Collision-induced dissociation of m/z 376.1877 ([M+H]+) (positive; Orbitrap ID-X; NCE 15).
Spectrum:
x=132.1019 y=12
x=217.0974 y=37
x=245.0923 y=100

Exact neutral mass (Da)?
375.1794
Precursor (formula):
C19H26N3O5+
Which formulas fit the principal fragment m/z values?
245.0923 C13H13N2O3+, 217.0974 C12H13N2O2+, 132.1019 C6H14NO2+
m/z 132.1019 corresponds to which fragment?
C6H14NO2+
Which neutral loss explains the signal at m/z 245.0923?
C6H13NO2
Provide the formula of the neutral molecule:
C19H25N3O5
Unsaturation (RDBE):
9
Superclass/class:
Organic acids and derivatives / Carboxylic acids and derivatives
Functional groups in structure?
carboxylic acid, amide, benzene ring, pyrimidine
Candidate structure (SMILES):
CC(C)CC(NC(=O)C(C(C)C)n1c(=O)[nH]c2ccccc2c1=O)C(=O)O
So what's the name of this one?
EiM07-17670
